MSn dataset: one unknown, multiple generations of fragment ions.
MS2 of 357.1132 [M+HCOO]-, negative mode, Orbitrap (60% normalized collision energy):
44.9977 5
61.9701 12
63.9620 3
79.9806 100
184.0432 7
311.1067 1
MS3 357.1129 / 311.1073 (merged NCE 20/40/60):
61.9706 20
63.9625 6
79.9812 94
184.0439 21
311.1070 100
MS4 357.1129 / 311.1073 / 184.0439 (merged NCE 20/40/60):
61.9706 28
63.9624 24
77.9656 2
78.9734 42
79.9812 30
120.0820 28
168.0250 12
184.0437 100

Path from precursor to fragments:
C15H21N2O6S-, minus CH2O2 gives C14H19N2O4S-, minus C6H9NO2 gives C8H10NO2S-
{"formula": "C14H20N2O4S", "smiles": "Cc1cc(S(N)(=O)=O)cc(C(=O)NCC2CCCO2)c1C"}
